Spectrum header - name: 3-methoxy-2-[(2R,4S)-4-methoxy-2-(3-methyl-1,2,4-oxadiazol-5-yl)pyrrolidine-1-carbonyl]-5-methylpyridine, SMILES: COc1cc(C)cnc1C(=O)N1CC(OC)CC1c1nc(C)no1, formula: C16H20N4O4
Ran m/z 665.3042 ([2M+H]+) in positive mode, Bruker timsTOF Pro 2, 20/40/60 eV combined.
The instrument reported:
122.0614, 7 <C7H8NO+>
145.0654, 4
150.0554, 36 <C8H8NO2+>
333.1562, 100 <C16H21N4O4+>
CCS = 239.9
